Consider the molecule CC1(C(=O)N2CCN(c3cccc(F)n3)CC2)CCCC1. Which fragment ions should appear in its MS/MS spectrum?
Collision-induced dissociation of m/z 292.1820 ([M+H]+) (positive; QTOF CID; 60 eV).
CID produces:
x=83.0872 y=100
x=96.0256 y=14
x=112.0563 y=2
x=113.0511 y=4
x=137.0530 y=3
x=139.0676 y=18
